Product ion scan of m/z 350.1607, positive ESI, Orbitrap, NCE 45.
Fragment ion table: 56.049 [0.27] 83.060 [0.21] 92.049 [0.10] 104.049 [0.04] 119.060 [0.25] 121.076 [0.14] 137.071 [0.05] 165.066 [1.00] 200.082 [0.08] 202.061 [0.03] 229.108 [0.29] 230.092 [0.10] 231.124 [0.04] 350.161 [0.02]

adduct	[M+H]+
formula	C19H19N5O2
fragments	230.092 C12H12N3O2+, 200.082 C11H10N3O+, 121.076 C7H9N2+, 119.060 C7H7N2+, 104.049 C7H6N+, 83.060 C4H7N2+
smiles	Cc1c(NC(=O)c2cc3c(nn2)CCC3)c(=O)n(-c2ccccc2)n1C
